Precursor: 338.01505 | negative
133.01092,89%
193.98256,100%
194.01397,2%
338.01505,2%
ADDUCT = [M-H]-
CANDIDATE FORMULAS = C13H9NO10 (-0.9 ppm), C8H11F5N3O2PS (-1.9 ppm), C7H14Cl2F2N5O2P (-2.1 ppm), C17H10ClN3OS (-2.9 ppm); 51 CHNOPSFCl formulas within 5 ppm
FORMULA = C17H10ClN3OS
GROUPS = amide, nitrile, benzene ring, thiazole, aryl chloride
SMILES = N#Cc1ccc(NC(=O)c2sc(Cl)nc2-c2ccccc2)cc1
INSTRUMENT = Orbitrap ID-X
COLLISION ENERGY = NCE 30
